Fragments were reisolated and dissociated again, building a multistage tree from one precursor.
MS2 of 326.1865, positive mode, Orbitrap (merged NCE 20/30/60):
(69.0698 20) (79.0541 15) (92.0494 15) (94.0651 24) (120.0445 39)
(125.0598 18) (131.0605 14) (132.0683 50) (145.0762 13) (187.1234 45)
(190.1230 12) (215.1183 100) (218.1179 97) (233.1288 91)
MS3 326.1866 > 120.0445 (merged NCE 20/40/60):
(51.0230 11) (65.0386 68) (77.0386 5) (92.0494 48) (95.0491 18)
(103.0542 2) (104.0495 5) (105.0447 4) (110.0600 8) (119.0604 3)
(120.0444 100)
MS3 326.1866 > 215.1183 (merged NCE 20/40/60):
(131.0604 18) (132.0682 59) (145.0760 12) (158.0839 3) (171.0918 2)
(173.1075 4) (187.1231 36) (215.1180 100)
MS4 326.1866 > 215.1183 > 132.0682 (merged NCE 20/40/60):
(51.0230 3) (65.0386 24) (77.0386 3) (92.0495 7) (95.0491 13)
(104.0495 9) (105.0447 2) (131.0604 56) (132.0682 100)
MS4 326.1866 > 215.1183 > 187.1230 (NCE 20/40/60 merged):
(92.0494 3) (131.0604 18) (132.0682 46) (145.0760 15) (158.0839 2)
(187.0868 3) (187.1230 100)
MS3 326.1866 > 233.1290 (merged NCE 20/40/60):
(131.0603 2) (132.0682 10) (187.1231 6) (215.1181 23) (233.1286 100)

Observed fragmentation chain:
C19H24N3O2+ -(C12H18N2O)-> C7H6NO+
C19H24N3O2+ -(C6H9NO)-> C13H15N2O+ -(C5H7O)-> C8H8N2+
C19H24N3O2+ -(C6H9NO)-> C13H15N2O+ -(CO)-> C12H15N2+
C19H24N3O2+ -(C6H7N)-> C13H17N2O2+
ADDUCT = [M+H]+
FORMULA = C19H23N3O2
SMILES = Nc1ccccc1NC(=O)CCCCCC(=O)Nc1ccccc1
